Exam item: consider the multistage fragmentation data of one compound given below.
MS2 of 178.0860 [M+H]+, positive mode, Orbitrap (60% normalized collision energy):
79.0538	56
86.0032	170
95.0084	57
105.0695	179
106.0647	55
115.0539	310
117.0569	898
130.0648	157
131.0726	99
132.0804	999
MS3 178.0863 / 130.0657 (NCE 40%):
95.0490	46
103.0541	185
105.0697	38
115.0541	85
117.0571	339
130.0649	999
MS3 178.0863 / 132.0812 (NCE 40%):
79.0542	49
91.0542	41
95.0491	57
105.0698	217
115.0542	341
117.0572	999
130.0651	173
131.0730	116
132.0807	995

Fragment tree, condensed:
C10H12NO2+, minus CH4O2 gives C9H8N+
C10H12NO2+, minus CH2O2 gives C9H10N+
Empirical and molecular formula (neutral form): C10H11NO2
SMILES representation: O=C(O)C1CCNc2ccccc21
